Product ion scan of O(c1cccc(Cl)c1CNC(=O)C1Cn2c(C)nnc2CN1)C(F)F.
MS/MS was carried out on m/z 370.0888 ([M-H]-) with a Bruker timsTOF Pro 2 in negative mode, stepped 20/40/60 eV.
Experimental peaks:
DOMINANT (over 30%): m/z 320.092; 335.089
INTERMEDIATE (5 to 30%): m/z 233.066; 338.083; 349.072
Ion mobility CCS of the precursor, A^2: 186.6
